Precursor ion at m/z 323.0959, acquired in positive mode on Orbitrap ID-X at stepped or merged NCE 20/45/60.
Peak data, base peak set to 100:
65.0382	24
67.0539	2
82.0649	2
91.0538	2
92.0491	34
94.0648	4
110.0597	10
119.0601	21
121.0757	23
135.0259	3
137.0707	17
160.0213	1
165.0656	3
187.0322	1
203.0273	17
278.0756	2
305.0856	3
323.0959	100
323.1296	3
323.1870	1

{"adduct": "[M+H]+", "neutral_mass": "322.0888", "precursor_ion": "C17H15N4OS+", "formula": "C17H14N4OS", "rdbe": "13", "smiles": "c1c(C(=O)Nc2nc(-c3ccccc3)cs2)ncnc1C1CC1", "name": "6-Cyclopropyl-N-(4-phenyl-1,3-thiazol-2-yl)pyrimidine-4-carboxamide"}
